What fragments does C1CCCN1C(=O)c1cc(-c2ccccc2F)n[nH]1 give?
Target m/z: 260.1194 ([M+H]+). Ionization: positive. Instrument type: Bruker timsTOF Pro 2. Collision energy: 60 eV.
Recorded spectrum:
**>30%** 107.030 / 134.041
**5-30%** 83.029 / 113.039 / 114.035 / 133.046 / 189.047 [C10H6FN2O+]
**<5%** 109.045 [C7H6F+]
Ion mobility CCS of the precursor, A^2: 155.7
